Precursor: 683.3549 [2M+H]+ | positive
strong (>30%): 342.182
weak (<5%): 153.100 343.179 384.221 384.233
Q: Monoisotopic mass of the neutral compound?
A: 341.1739
Q: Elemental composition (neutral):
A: C19H23N3O3
Q: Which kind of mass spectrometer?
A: Bruker timsTOF Pro 2
Q: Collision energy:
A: 20 eV
Q: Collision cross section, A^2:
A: 249.9
